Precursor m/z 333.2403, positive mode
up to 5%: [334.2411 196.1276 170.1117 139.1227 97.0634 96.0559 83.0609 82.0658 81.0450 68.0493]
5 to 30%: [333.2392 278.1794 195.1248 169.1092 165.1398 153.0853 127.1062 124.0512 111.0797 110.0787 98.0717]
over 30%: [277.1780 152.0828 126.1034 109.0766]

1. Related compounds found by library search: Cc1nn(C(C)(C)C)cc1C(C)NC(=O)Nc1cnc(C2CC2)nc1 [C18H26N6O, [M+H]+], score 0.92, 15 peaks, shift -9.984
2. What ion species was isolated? [M+H]+
3. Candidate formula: C17H28N6O
4. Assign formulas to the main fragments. 277.1780 C13H21N6O+; 195.1248 C9H15N4O+; 152.0828 C7H10N3O+; 126.1034 C6H12N3+; 109.0766 C6H9N2+
5. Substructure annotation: urea, pyrazole
6. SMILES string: CCc1cc(NC(=O)NC(C)c2cn(C(C)(C)C)nc2C)n(C)n1
7. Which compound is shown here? 1-[1-(1-tert-butyl-3-methyl-1H-pyrazol-4-yl)ethyl]-3-(3-ethyl-1-methyl-1H-pyrazol-5-yl)urea
8. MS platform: Bruker timsTOF Pro 2
9. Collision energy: 20/40/60 eV combined
10. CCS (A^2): 184.6
